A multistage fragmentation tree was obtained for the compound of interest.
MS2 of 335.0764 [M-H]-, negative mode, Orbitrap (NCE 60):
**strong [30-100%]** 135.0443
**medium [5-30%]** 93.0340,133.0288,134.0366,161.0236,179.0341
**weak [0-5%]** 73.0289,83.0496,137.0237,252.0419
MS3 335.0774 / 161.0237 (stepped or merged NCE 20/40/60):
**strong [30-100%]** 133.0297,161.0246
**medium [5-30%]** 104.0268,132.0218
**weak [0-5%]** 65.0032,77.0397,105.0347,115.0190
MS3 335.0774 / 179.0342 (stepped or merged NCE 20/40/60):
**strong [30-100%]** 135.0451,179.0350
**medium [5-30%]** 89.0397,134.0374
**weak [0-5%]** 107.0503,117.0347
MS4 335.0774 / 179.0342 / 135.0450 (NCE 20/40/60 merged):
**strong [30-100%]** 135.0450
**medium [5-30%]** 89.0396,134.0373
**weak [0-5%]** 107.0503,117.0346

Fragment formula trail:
C16H15O8-, minus C7H10O5 gives C9H5O3-
C16H15O8-, minus C7H8O4 gives C9H7O4-, minus CO2 gives C8H7O2-
FORMULA	C16H16O8
SMILES	O=C(C=Cc1ccc(O)c(O)c1)OC1CC(C(=O)O)=CC(O)C1O
NAME	5-O-Caffeoylshikimic acid
REPORTED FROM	Sarcandra glabra, Pteridium aquilinum, Equisetum bogotense and 14 more
